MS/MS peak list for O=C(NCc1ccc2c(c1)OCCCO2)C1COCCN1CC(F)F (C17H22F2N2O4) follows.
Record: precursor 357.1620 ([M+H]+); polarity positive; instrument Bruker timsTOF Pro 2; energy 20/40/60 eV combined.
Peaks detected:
#mass	relative abundance	ion
77.0395	3
94.0468	2	C3H6F2N+
107.0498	2
117.0705	3	C6H10FO+
120.0623	4	C5H8F2N+
122.0782	5	C5H10F2N+
123.0448	5
135.0447	24
150.0732	37	C6H10F2NO+
163.0764	100
357.1624	3	C17H23F2N2O4+
Collision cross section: 182.9
